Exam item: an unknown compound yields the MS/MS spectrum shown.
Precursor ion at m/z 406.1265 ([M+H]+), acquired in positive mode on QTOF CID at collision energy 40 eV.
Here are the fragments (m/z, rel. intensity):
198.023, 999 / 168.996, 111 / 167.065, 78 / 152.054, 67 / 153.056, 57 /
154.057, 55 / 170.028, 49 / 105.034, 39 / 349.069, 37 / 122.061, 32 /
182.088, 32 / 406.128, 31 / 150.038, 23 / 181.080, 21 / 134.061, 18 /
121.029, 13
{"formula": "C19H23N3O3S2", "smiles": "Cc1nc2c(s1)C(N(C)S(=O)(=O)c1cccc(C(=O)NC3CC3)c1)CCC2", "name": "N-cyclopropyl-3-[methyl(2-methyl-4,5,6,7-tetrahydro-1,3-benzothiazol-7-yl)sulfamoyl]benzamide"}
